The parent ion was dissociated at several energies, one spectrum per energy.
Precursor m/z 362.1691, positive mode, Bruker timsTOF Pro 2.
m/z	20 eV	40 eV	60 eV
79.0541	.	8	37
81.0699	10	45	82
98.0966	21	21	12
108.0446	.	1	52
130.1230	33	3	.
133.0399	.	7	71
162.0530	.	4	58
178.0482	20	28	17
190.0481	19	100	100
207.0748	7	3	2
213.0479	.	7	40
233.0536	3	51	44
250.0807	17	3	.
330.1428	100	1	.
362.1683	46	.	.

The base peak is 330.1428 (C15H19F3N3O2+) when the collision energy is low and 190.0481 (C8H7F3NO+) when it is high.
adduct: [M+H]+
fragments: 330.1428 C15H19F3N3O2+; 250.0807 C9H11F3N3O2+; 233.0536 C9H8F3N2O2+; 190.0481 C8H7F3NO+; 178.0482 C7H7F3NO+; 162.0530 C7H7F3N+; 133.0399 C7H5N2O+; 130.1230 C7H16NO+
formula: C16H22F3N3O3
name: 3-(4-methoxycyclohexyl)-1-{[6-(2,2,2-trifluoroethoxy)pyridin-3-yl]methyl}urea
smiles: COC1CCC(NC(=O)NCc2ccc(OCC(F)(F)F)nc2)CC1
